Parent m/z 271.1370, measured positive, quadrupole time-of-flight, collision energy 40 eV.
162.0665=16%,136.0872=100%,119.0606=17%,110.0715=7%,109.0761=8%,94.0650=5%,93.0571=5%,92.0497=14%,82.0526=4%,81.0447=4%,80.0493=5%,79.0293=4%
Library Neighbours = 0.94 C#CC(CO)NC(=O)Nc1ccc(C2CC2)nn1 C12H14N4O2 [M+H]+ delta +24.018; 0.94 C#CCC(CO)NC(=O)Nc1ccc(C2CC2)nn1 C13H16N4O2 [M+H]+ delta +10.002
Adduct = [M+H]+
Neutral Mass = 270.1292
Formula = C12H16F2N4O
Fragments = 162.0665 C8H8N3O+; 136.0872 C7H10N3+; 119.0606 C7H7N2+; 81.0447 C4H5N2+; 79.0293 C4H3N2+
Groups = urea
Smiles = CC(NC(=O)Nc1ccc(C2CC2)nn1)C(C)(F)F
